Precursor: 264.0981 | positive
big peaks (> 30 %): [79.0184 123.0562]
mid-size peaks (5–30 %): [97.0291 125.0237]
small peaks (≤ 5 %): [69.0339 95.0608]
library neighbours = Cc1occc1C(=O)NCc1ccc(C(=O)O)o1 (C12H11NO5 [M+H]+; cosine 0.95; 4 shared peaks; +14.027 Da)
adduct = [M+H]+
formula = C12H13N3O4
fragments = 125.0237 C6H5O3+, 123.0562 C6H7N2O+, 97.0291 C5H5O2+, 79.0184 C5H3O+
smiles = Cc1cc(C(=O)NCc2ccc(C(=O)O)o2)nn1C
instrument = Bruker timsTOF Pro 2
collision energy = 60 eV
ccs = 154.7
